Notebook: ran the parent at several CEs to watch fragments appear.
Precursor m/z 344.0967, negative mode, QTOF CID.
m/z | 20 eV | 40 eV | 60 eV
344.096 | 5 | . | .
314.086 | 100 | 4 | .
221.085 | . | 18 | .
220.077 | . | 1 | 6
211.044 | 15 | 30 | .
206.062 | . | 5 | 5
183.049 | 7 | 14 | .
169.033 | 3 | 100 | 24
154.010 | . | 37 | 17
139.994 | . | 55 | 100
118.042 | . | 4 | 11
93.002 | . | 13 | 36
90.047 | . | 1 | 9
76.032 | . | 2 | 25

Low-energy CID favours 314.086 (C17H16NO3S-), whereas high-energy CID favours 139.994 (C6H4O2S-).
Adduct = [M-H]-
Fragments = 314.086 C17H16NO3S-; 169.033 C8H9O2S-; 154.010 C7H6O2S-; 139.994 C6H4O2S-; 118.042 C8H6O-; 93.002 C2H5O2S-; 76.032 C6H4-
Formula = C18H19NO4S
Smiles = C(=O)(NC1(c2ccccc2)COC1)c1ccc(S(=O)(=O)CC)cc1
